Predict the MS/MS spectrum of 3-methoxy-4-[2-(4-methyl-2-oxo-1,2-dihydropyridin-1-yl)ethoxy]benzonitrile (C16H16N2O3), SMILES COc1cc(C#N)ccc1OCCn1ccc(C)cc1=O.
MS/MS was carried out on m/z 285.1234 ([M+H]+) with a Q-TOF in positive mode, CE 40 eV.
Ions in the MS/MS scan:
80.0500 30 C5H6N+
81.0576 24 C5H7N+
91.0548 8 C7H7+
92.0499 74 C6H6N+
108.0813 15 C7H10N+
109.0526 53 C6H7NO+
136.0761 100 C8H10NO+
148.0397 13 C8H6NO2+
